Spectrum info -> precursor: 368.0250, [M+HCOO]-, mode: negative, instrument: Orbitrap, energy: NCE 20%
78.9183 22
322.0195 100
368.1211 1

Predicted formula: C13H14BrN3O2. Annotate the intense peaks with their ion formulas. 322.0195 C13H13BrN3O2-, 78.9183 Br-.
